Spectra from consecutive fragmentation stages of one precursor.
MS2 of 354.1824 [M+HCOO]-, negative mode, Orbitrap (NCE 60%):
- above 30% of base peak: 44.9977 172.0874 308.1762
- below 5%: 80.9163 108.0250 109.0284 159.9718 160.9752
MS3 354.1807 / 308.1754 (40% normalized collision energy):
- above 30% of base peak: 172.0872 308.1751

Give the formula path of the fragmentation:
C20H24N3O3-, minus CH2O2 gives C19H22N3O-
Formula	C19H23N3O
Smiles	Cc1nc2ccc(NC(=O)CC3CC4CCC3C4)cc2nc1C
